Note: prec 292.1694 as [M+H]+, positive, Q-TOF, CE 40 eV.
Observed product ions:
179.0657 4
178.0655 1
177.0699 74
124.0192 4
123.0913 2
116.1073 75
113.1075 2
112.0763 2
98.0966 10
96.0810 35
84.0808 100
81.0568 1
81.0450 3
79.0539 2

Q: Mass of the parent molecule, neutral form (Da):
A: 291.1617
Q: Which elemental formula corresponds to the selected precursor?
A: C12H26N3O3S+
Q: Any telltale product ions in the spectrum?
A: 84.0808 = tetrahydropyridinium (piperidine type)
Q: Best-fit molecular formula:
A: C12H25N3O3S
Q: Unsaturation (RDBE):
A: 2
Q: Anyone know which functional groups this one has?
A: primary amine; sulfonamide; piperidine; morpholine
Q: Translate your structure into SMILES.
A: CC1CN(S(=O)(=O)N2CCCCC2CN)C(C)CO1
